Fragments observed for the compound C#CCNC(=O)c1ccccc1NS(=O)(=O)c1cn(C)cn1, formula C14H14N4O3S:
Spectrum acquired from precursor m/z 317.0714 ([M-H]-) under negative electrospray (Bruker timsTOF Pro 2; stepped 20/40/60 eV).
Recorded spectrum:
{63.962, 28} [O2S-], {80.038, 24}, {81.046, 226} [C4H5N2-], {96.033, 31}, {145.008, 554} [C4H5N2O2S-], {145.041, 102} [C8H5N2O-], {171.056, 208} [C10H7N2O-], {173.071, 34}
{183.044, 111}, {198.067, 51}, {236.050, 35} [C10H10N3O2S-], {262.030, 192} [C11H8N3O3S-], {317.071, 1000} [C14H13N4O3S-]
